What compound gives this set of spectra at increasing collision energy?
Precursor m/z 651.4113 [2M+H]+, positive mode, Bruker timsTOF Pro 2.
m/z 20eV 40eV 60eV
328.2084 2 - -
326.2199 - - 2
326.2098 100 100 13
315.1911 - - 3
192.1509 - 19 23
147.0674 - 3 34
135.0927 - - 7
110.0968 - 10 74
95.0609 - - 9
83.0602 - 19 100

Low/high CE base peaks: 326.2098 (C17H24N7+) / 83.0602 (C4H7N2+).
Assign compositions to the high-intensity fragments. 326.2098 C17H24N7+, 192.1509 C11H18N3+, 147.0674 C7H7N4+, 110.0968 C7H12N+, 83.0602 C4H7N2+. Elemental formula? C17H23N7. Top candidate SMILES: CN(CC1CCCN(C)C1c1cncn1C)c1cnc(C#N)cn1.
